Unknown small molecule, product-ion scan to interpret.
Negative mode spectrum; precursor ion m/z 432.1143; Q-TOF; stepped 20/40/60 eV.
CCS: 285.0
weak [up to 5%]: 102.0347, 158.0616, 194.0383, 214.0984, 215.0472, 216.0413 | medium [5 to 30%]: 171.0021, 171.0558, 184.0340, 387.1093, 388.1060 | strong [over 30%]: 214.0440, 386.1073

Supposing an [M+HCOO]- ion, M works out to 432.1143 - 44.9982 = 387.1161 Da.
Of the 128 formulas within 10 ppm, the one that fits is C20H19ClFN3O2 (+2.9 ppm, RDBE 12).
Explaining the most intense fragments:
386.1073 C20H18ClFN3O2-, loss of formic acid from the adduct (CH2O2)
214.0440 C10H10ClFNO-, loss of C11H10N2O3
184.0340 C9H8ClFN-, loss of C12H12N2O4
171.0558 C10H7N2O-, loss of C11H13ClFNO3
171.0021 C8H5ClFO-, loss of C13H15N3O3
102.0347 C7H4N-, loss of C14H16ClFN2O4
Possible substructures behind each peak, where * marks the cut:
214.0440 *N1CCOC(c2ccc(F)c(Cl)c2)C1
171.0558 *C(=O)NC(C)c1cccc(C#N)c1
102.0347 *c1cccc(C#N)c1
This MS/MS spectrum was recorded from CC(NC(=O)N1CCOC(c2ccc(F)c(Cl)c2)C1)c1cccc(C#N)c1, which has the formula C20H19ClFN3O2.
